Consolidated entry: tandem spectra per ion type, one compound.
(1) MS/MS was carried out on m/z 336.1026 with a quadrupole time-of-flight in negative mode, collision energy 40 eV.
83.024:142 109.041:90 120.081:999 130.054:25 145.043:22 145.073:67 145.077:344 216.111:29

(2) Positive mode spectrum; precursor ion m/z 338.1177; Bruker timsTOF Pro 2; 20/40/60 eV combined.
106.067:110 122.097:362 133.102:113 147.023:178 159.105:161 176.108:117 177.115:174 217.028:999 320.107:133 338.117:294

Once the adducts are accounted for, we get 337.1099 from 336.1026 as [M-H]-; 337.1104 from 338.1177 as [M+H]+.
- Provide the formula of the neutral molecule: C15H19N3O4S
- Note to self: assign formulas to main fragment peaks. from the [M-H]- precursor, 120.081 C8H10N-, 83.024 C3H3N2O-
- Structure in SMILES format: CCc1ccc(NC(=O)C(C)S(=O)(=O)Cc2noc(C)n2)cc1
- Putative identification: N-(4-ethylphenyl)-2-[(5-methyl-1,2,4-oxadiazol-3-yl)methanesulfonyl]propanamide
